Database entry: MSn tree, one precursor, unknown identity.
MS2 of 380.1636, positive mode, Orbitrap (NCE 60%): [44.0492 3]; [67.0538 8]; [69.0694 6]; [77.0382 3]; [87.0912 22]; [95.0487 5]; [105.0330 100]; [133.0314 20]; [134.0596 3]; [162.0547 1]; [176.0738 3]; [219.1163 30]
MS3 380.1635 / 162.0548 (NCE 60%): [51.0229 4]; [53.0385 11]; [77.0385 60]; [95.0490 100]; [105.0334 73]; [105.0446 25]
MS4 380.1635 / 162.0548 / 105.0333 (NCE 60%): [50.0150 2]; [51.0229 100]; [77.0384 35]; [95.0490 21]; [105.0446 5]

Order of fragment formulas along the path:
C18H26N3O4S+, minus C9H18N2O2S gives C9H8NO2+, minus C2H3NO gives C7H5O+
adduct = [M+H]+
formula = C18H25N3O4S
smiles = O=C(NCC(=O)N1CCN(C2CCS(=O)(=O)CC2)CC1)c1ccccc1
